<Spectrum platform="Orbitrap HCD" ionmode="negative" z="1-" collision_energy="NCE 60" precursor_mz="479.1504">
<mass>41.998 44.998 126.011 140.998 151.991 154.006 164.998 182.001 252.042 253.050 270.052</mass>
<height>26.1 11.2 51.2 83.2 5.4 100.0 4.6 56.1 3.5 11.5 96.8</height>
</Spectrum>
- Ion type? [M+HCOO]-
- Formula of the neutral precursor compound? C21H24ClFN4O3
- What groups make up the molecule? amide, tertiary amine, urea, benzene ring, piperazine, aryl fluoride, aryl chloride
- Structural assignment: CC1CN(Cc2ccc(F)cc2)CCN1C(=O)COc1ccc(Cl)cc1NC(N)=O
